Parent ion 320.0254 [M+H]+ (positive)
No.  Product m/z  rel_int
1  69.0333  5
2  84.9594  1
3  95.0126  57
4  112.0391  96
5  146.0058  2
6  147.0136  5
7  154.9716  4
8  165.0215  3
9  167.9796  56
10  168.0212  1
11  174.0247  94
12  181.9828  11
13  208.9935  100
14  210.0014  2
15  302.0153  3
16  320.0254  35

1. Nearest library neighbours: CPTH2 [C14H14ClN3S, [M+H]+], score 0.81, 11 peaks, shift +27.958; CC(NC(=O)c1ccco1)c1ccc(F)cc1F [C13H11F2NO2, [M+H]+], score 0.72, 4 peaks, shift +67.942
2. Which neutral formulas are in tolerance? C7H9F3N3O6P (+0.1 ppm), C14H10ClN3O2S (-0.3 ppm), C6H12Cl2FN7OS (-1.2 ppm), C9H11Cl2N7S (+2.4 ppm), C16H11Cl2NO2 (+4.5 ppm); 38 CHNOPSFCl formulas within 5 ppm
3. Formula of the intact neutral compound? C14H10ClN3O2S
4. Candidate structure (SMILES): O=C(NNc1nc(-c2ccc(Cl)cc2)cs1)c1ccco1
5. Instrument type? Orbitrap ID-X
6. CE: merged NCE 20/30/60
